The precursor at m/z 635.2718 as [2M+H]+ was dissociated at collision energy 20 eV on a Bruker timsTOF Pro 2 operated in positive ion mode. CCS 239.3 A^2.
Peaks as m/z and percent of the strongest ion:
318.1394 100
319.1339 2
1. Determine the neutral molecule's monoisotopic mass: 317.1310
2. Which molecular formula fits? C15H19N5OS
